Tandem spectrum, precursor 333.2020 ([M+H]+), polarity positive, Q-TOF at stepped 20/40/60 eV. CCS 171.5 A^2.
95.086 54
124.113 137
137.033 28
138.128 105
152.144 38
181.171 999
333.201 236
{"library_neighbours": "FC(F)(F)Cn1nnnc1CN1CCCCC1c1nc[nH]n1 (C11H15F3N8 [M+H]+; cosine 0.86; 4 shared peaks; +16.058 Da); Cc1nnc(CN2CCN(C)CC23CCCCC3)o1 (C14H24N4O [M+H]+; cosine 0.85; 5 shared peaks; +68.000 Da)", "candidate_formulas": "C16H32N2OS2 (-2.7 ppm), C14H23F3N6 (+3.3 ppm), C8H26ClFN10O (-4.9 ppm), C11H24N8O4 (+8.0 ppm), C17H30FO3P (+9.2 ppm); 27 CHNOPSFCl formulas within 10 ppm", "formula": "C14H23F3N6", "fragments": "181.171 C11H21N2+, 138.128 C9H16N+, 124.113 C8H14N+", "smiles": "n1nnc(CN2CCN(C)CC23CCCCC3)n1CC(F)(F)F", "name": "4-methyl-1-{[1-(2,2,2-trifluoroethyl)-1H-1,2,3,4-tetrazol-5-yl]methyl}-1,4-diazaspiro[5.5]undecane"}
